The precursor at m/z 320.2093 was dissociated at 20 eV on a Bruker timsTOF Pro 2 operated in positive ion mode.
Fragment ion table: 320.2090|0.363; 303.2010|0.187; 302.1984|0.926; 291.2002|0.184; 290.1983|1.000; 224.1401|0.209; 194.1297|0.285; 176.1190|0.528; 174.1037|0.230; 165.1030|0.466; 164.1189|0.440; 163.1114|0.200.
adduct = [M+H]+
neutral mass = 319.2008
formula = C16H25N5O2
rdbe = 7
smiles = CCCCc1noc(CNC2CCOC2c2cnn(C)c2C)n1
